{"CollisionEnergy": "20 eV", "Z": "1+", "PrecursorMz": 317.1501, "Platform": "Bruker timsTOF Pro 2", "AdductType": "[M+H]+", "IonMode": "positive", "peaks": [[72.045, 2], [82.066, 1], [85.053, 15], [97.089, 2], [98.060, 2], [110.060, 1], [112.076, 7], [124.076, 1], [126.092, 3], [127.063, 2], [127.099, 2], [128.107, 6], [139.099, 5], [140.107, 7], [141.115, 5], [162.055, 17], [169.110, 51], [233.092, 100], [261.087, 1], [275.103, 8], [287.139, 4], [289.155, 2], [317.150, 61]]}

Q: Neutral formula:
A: C17H20N2O4
Q: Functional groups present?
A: amide; methoxy; nitrile; benzene ring; morpholine
Q: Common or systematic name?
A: 4-[2-(3-cyclopropylmorpholin-4-yl)-2-oxoethoxy]-2-methoxybenzonitrile
Q: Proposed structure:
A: COc1cc(OCC(=O)N2CCOCC2C2CC2)ccc1C#N
